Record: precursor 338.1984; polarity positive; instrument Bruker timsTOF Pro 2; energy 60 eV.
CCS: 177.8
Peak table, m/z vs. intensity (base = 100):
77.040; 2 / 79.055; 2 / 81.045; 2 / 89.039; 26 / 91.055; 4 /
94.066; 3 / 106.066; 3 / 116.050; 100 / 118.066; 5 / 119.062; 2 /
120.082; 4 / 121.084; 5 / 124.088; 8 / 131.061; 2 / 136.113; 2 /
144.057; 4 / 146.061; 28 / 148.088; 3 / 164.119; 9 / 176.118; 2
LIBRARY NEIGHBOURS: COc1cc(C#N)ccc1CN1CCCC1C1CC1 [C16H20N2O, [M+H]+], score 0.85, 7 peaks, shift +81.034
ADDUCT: [M+H]+
CANDIDATE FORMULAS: C16H32FNOS2 (+0.6 ppm), C11H25ClFN9 (+1.7 ppm), C19H23N5O (+2.6 ppm), C11H24F5N5O (+3.0 ppm); 22 CHNOPSFCl formulas within 10 ppm
FORMULA: C19H23N5O
FRAGMENTS: 164.119 C9H14N3+, 146.061 C9H8NO+, 124.088 C6H10N3+, 116.050 C8H6N+, 89.039 C7H5+
DIAGNOSTIC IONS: 91.055 = benzyl/tropylium
SMILES: COc1cc(C#N)ccc1CN1CCCC1c1ccc(N(C)C)nn1
